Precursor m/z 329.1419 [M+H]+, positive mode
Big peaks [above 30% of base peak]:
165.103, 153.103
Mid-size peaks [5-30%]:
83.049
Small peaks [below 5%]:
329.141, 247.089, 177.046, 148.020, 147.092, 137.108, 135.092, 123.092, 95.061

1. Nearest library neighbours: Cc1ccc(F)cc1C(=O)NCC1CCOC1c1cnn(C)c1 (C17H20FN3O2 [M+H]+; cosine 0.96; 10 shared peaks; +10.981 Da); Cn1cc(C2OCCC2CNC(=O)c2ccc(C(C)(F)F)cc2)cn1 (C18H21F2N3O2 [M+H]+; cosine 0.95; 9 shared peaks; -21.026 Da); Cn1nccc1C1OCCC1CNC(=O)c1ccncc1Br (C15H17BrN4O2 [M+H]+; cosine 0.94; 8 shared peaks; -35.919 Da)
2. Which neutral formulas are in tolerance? C19H21ClN2O (+1.2 ppm), C10H17FN10S (+1.2 ppm), C17H17FN4O2 (+3.3 ppm), C14H21FN4O2S (-7.0 ppm); 51 CHNOPSFCl formulas within 10 ppm
3. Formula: C17H17FN4O2
4. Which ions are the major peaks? 165.103 C9H13N2O+; 153.103 C8H13N2O+; 83.049 C5H7O+
5. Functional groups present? amide; nitrile; benzene ring; pyrazole; aryl fluoride
6. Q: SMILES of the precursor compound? Cn1cc(C2OCCC2CNC(=O)c2ccc(F)c(C#N)c2)cn1
7. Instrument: Bruker timsTOF Pro 2
8. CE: 20 eV
9. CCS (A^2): 185.9
